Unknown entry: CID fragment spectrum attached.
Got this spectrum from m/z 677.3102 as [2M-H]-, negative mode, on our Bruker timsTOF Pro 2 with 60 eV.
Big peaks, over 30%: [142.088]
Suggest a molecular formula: C19H21N3O3. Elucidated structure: O=C(O)CC1CCCN(C(=O)Nc2ccnc(-c3ccccc3)c2)C1.
